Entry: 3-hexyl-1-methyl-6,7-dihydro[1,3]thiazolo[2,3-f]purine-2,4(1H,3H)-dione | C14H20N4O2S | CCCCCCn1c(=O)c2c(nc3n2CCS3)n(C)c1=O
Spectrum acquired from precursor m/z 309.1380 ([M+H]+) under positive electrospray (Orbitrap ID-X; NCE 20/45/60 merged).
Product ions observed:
- 309.138: 100 = C14H21N4O2S+
- 225.044: 31 = C8H9N4O2S+
- 182.038: 38
- 154.043: 46
- 95.013: 3
- 86.006: 6
- 42.034: 7
